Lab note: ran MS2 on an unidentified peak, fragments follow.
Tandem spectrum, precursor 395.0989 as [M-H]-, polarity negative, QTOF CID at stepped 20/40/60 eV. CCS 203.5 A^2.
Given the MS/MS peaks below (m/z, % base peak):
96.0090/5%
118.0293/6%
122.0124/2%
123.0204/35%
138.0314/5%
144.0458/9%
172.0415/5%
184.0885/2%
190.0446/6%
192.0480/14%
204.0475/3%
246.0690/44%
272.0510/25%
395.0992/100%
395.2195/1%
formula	C20H17FN4O2S
smiles	O=C(Nc1nnc(Cc2ccccc2)s1)C1CC(=O)N(c2ccccc2F)C1
name	N-(5-benzyl-1,3,4-thiadiazol-2-yl)-1-(2-fluorophenyl)-5-oxopyrrolidine-3-carboxamide
